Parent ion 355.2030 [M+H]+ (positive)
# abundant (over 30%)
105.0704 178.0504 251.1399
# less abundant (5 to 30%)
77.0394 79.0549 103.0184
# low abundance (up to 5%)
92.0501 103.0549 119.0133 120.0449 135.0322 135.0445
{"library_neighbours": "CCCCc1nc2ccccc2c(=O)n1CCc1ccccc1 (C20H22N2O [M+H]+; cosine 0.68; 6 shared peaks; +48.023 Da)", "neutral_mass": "354.1943", "formula": "C21H26N2O3", "fragments": "251.1399 C13H19N2O3+, 178.0504 C9H8NO3+, 105.0704 C8H9+, 103.0184 C7H3O+, 77.0394 C6H5+", "diagnostic_ions": "77.0394 = phenyl", "rdbe": "10", "groups": "amide, methoxy, benzene ring", "smiles": "CCCCN(C(=O)c1cc(C(N)=O)ccc1OC)C(C)c1ccccc1", "instrument": "Bruker timsTOF Pro 2", "collision_energy": "stepped 20/40/60 eV", "ccs": "187.0"}
